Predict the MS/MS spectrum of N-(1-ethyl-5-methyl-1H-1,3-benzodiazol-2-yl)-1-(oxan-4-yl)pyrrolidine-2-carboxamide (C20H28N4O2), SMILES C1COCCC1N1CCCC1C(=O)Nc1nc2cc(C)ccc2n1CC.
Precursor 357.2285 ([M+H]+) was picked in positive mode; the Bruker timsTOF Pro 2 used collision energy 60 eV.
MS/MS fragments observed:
Mass  RA
67.055  70
70.066  219
84.082  173
85.066  56
110.097  999
124.112  23
148.088  26
154.123  637
176.118  23
Ion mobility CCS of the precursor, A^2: 193.4
